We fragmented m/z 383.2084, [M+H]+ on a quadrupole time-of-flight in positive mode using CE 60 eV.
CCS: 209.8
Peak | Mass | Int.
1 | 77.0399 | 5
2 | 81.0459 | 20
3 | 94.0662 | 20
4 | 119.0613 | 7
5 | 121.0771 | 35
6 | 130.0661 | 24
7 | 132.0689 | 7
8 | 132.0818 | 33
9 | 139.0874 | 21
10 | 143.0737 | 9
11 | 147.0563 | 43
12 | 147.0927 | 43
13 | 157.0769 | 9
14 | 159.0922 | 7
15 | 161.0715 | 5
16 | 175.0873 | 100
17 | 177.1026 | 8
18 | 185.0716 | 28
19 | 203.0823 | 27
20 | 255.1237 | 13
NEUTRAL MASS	382.2005
PRECURSOR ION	C21H27N4O3+
FRAGMENTS	175.0873 C10H11N2O+, 147.0927 C9H11N2+, 147.0563 C8H7N2O+
FORMULA	C21H26N4O3
RDBE	11
GROUPS	amide, lactam, benzene ring, pyrazole
SMILES	CC(C)n1cc(C2OCCC2C(=O)Nc2ccc3c(c2)CCCC(=O)N3)cn1
